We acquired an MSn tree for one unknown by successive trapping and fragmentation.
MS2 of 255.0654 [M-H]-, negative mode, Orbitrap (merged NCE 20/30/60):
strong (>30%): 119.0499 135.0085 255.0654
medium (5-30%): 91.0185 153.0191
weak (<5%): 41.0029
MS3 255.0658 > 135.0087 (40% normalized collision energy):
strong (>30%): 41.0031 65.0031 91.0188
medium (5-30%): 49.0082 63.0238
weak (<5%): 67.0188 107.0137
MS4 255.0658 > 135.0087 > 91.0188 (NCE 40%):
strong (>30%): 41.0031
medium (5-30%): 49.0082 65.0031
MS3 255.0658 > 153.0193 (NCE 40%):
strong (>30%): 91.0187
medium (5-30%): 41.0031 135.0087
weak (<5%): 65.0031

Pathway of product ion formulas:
C15H11O4- -(C8H8O)-> C7H3O3- -(CO2)-> C6H3O-
Q: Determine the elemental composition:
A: C15H12O4
Q: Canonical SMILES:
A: O=C1CC(c2ccc(O)cc2)Oc2cc(O)ccc21
Q: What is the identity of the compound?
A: Liquiritigenin
